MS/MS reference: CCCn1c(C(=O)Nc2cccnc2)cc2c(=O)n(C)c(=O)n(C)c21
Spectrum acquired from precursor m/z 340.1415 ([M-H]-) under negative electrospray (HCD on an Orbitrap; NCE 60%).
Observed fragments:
M/Z,RelativeIntensity,Ion
163.0379,300,
176.0457,91,C8H6N3O2-
178.0613,999,C8H8N3O2-
